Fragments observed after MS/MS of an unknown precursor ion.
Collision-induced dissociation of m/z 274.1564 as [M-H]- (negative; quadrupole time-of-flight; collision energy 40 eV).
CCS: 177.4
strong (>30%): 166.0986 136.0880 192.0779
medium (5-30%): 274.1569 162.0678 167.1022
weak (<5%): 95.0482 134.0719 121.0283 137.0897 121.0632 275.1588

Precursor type [M-H]-; M(neutral) = 274.1564 + 1.0073 = 275.1637 Da.
Taking C15H21N3O2 from the 9 candidates at 10 ppm (+1.1 ppm error, RDBE 7).
Key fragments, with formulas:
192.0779 C9H10N3O2-, loss of C6H10
166.0986 C8H12N3O-, loss of C7H8O
162.0678 C8H8N3O-, loss of C7H12O
136.0880 C7H10N3-, loss of C8H10O2
134.0719 C7H8N3-, loss of C8H12O2
Q: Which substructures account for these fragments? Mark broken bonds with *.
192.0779 *C(=O)Nc1cc(C2CCCOC2)[nH]n1
166.0986 *Nc1cc(C2CCCOC2)[nH]n1
Note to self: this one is O=C(Nc1cc(C2CCCOC2)[nH]n1)C1C2CCCC21, C15H21N3O2.
